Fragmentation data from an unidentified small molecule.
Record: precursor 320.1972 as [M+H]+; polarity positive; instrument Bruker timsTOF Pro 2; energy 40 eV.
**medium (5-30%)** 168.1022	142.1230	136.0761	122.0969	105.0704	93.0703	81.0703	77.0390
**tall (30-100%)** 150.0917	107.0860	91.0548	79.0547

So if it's [M+H]+, the molecule itself is 320.1972 - 1.0073 = 319.1899 Da.
Q: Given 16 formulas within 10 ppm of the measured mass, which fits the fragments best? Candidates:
C17H25N3O3 +1.0 ppm, 100%
C10H25N9OS -1.1 ppm, 100%
C11H26N7O2P +4.3 ppm, 100%
C13H21N9O +9.5 ppm, 100%
Tied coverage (C17H25N3O3 / C13H21N9O). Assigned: C17H25N3O3 | +1.0 ppm | RDBE 7
Consistent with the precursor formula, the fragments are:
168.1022 C9H14NO2+, loss of C8H12N2O
150.0917 C9H12NO+, loss of C8H14N2O2
142.1230 C8H16NO+, loss of C9H10N2O2
136.0761 C8H10NO+, loss of C9H16N2O2
107.0860 C8H11+, loss of C9H15N3O3
105.0704 C8H9+, loss of C9H17N3O3
93.0703 C7H9+, loss of C10H17N3O3
91.0548 C7H7+, loss of C10H19N3O3
79.0547 C6H7+, loss of C11H19N3O3
Annotated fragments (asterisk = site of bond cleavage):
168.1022 *C(=O)N1CC2CCC1C(CO)C2
150.0917 *CC1CC2CCC1N(C(*)=O)C2
142.1230 *N1CC2CCC1C(CO)C2
136.0761 *CCc1cccnc1OC
Structure: COc1ncccc1CCNC(=O)N1CC2CCC1C(CO)C2 (C17H25N3O3).
